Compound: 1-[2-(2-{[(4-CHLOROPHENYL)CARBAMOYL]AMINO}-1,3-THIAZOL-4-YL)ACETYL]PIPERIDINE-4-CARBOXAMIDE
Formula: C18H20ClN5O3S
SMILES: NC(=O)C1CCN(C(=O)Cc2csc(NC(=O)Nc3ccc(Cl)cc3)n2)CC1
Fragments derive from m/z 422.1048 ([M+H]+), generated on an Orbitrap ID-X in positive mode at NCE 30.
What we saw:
m/e  Relative  label
112.0753  33  C6H10NO+
113.0164  7  C4H5N2S+
129.1018  88  C6H13N2O+
141.0114  43  C5H5N2OS+
224.0855  7  C10H14N3OS+
252.0797  10  C11H14N3O2S+
269.1066  100  C11H17N4O2S+
278.0597  17  C12H12N3O3S+
294.0104  6  C12H9ClN3O2S+
295.0860  98  C12H15N4O3S+
422.1047  11  C18H21ClN5O3S+
